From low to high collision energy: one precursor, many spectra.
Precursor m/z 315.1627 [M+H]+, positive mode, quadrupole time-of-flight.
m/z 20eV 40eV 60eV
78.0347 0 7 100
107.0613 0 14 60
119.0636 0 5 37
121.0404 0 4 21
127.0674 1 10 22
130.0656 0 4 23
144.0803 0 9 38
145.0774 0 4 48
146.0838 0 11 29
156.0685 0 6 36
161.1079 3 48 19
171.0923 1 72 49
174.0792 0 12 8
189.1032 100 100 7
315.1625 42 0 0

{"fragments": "189.1032 C11H13N2O+, 174.0792 C10H10N2O+, 161.1079 C10H13N2+, 156.0685 C10H8N2+, 146.0838 C9H10N2+, 144.0803 C10H10N+, 130.0656 C9H8N+, 127.0674 C6H8FN2+", "formula": "C17H19FN4O", "smiles": "CC1CN(c2ccccn2)CC1C(=O)N(C)c1ncccc1F"}
